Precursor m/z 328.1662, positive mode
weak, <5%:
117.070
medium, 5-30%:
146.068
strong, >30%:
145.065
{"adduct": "[M+H]+", "formula": "C18H21N3O3", "groups": "amide, benzene ring, morpholine", "smiles": "Cc1noc(C2C(C)OCCN2C(=O)c2ccc3c(c2)CCC3)n1", "instrument": "Bruker timsTOF Pro 2", "collision_energy": "20 eV", "ccs": "178.9"}
